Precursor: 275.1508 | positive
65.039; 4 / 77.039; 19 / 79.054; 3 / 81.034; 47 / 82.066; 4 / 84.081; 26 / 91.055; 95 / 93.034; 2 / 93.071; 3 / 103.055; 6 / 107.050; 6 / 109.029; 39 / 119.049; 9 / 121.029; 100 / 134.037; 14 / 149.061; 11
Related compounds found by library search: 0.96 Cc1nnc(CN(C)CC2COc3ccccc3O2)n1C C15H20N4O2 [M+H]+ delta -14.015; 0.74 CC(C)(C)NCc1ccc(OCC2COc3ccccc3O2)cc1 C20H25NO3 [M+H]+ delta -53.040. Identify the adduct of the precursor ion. [M+H]+. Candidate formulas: C9H21F3N4S (-1.4 ppm), C14H18N4O2 (+2.0 ppm), C13H23ClN2O2 (-4.7 ppm), C9H19ClN8 (+5.1 ppm); 12 CHNOPSFCl formulas within 10 ppm. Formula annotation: C14H18N4O2. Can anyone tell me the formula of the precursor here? C14H19N4O2+. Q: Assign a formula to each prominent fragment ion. 121.029 C7H5O2+; 109.029 C6H5O2+; 91.055 C7H7+; 84.081 C5H10N+; 81.034 C5H5O+. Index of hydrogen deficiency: 8. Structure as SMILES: CN(Cc1ncnn1C)CC1COc2ccccc2O1. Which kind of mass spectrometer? Bruker timsTOF Pro 2. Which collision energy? 60 eV. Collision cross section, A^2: 158.4.
